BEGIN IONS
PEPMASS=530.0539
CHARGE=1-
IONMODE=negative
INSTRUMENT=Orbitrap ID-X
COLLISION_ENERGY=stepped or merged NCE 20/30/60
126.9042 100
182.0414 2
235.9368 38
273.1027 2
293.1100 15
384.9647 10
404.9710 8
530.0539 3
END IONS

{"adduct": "[M-H]-", "formula": "C21H21F3IN3O2", "precursor_ion": "C21H20F3IN3O2-", "fragments": "235.9368 C6H4FIN-", "class": "Benzenoids > Benzene and substituted derivatives > Benzoic acids and derivatives", "smiles": "N1CCCCC1C1(O)CN(C(=O)c2ccc(F)c(F)c2Nc2ccc(I)cc2F)C1", "name": "Cobimetinib"}
